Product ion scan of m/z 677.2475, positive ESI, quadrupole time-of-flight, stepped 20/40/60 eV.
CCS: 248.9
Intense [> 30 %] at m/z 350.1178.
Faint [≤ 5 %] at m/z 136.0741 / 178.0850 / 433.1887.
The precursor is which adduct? [2M+Na]+. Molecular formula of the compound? C16H19F2NO4. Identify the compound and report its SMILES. Cc1cc(F)c(C(=O)N(CCC(=O)O)CC2CCCO2)cc1F.
